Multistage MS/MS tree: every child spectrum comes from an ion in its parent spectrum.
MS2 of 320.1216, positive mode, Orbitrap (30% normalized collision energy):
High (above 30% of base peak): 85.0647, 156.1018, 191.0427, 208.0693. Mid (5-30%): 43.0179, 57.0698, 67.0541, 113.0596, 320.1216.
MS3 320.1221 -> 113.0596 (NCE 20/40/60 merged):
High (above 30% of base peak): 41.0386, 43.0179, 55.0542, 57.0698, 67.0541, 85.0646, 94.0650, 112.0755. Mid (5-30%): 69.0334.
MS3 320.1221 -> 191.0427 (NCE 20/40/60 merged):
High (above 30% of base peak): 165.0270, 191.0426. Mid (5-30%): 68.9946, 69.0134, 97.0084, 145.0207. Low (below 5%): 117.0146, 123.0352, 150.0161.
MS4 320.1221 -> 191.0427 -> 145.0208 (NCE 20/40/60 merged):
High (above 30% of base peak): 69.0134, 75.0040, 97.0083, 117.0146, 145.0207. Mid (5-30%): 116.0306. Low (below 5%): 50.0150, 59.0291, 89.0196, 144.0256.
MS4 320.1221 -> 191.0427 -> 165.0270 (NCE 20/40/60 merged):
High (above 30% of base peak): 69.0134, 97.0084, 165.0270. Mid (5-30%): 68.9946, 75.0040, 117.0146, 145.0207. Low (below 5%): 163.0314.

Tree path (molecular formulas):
C13H17F3N3O3+ -(C7H8F3N3O)-> C6H9O2+
C13H17F3N3O3+ -(C6H11NO2)-> C7H6F3N2O+ -(C2H3F)-> C5H3F2N2O+
C13H17F3N3O3+ -(C6H11NO2)-> C7H6F3N2O+ -(C2H2)-> C5H4F3N2O+
Adduct: [M+H]+
Formula: C13H16F3N3O3
Smiles: O=C(NCCn1nc(C(F)(F)F)ccc1=O)C1CCOCC1
